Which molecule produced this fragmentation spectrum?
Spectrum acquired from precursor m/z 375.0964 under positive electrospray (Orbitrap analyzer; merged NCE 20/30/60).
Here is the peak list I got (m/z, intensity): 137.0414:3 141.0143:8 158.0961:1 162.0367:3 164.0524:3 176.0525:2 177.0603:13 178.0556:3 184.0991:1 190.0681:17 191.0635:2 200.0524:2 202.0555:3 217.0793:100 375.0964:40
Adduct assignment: [M+H]+. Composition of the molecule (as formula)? C19H16F2N2O2S. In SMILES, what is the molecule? Cc1ccc(C)c2sc(N3CC(OC(=O)c4c(F)cccc4F)C3)nc12.
